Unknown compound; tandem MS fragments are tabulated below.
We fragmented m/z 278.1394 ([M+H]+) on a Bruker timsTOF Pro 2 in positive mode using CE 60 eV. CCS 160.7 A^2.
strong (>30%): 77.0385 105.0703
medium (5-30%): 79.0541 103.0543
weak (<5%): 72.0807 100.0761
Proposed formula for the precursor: C15H20NO4+. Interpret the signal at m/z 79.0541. C6H7+. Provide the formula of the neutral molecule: C15H19NO4. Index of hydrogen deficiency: 7. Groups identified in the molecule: carboxylic acid, amide, benzene ring, morpholine. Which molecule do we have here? rac-(2R,6S)-6-methyl-4-[2-(2-methylphenyl)acetyl]morpholine-2-carboxylic acid. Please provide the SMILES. Cc1ccccc1CC(=O)N1CC(C)OC(C(=O)O)C1.
